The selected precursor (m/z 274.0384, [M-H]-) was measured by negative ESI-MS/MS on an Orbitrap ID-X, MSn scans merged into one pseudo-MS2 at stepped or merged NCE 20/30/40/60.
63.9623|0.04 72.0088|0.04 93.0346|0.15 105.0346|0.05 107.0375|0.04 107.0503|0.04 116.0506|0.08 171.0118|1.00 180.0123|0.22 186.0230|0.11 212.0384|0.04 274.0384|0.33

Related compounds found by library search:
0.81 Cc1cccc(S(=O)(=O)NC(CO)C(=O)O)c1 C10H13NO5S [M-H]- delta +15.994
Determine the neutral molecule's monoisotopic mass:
275.0464
Candidate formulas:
C10H14Cl2F3N (+0.5 ppm), C8H15F2NO3S2 (-1.7 ppm), C10H13NO6S (-2.5 ppm), C5H12Cl2FN7O (-2.8 ppm), C14H5N5O2 (+4.9 ppm); 16 CHNOPSFCl formulas within 5 ppm
Which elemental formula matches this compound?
C10H13NO6S
Any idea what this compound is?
(2R)-3-hydroxy-2-(2-methoxybenzenesulfonamido)propanoic acid
Which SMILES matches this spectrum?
COc1ccccc1S(=O)(=O)NC(CO)C(=O)O
